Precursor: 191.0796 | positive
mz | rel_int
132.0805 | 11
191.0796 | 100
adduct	[M+Na]+
candidate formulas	C8H12N2O2 (+3.0 ppm), C5H13FN2O3 (-3.8 ppm)
formula	C8H12N2O2
rdbe	4
instrument	Orbitrap ID-X
collision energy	NCE 15%
